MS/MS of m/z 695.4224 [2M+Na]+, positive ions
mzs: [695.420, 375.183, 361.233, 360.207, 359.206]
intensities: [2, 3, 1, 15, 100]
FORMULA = C17H28N4O3
FRAGMENTS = 359.206 C17H28N4NaO3+
INSTRUMENT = Bruker timsTOF Pro 2
COLLISION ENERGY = 20 eV
CCS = 246.7
